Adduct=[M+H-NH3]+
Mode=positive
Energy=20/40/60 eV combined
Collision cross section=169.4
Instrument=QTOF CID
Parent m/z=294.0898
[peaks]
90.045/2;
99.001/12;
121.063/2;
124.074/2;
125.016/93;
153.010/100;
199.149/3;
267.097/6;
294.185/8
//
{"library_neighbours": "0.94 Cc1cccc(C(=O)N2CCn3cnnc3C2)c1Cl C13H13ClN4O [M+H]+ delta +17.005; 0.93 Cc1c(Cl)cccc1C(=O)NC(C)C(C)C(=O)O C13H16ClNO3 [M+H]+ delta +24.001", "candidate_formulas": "C12H22O7S (+1.4 ppm), C15H19ClN2O3 (+2.1 ppm), C13H16ClFN6 (-5.9 ppm), C10H19ClF4N2O2 (+6.3 ppm), C16H22O2S2 (+9.5 ppm); 46 CHNOPSFCl formulas within 10 ppm", "formula": "C15H19ClN2O3", "smiles": "COCC1(C(N)=O)CCCN1C(=O)c1cc(Cl)ccc1C"}
